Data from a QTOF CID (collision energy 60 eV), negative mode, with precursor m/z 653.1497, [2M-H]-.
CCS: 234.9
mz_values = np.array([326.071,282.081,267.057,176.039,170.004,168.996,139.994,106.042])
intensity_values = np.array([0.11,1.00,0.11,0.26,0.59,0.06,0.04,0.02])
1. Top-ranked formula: C14H17NO6S
2. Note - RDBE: 7
3. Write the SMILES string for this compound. c1c(C(=O)O)ccc(S(=O)(=O)N(C2CC2)C2COC2)c1OC
